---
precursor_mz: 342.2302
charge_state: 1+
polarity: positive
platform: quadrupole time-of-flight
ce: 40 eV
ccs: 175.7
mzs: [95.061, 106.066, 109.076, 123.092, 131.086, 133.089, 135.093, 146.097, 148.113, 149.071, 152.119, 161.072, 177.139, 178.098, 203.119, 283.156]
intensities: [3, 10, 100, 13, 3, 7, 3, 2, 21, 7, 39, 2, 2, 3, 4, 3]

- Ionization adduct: [M+H]+
- Precursor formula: C19H28N5O+
- Which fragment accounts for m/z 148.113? C10H14N+
- What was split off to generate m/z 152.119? C11H14N2O
- Formula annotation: C19H27N5O
- Structure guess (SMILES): CC(C)Nc1cccc(CNC(=O)N2CCCc3c(cnn3C)C2)c1
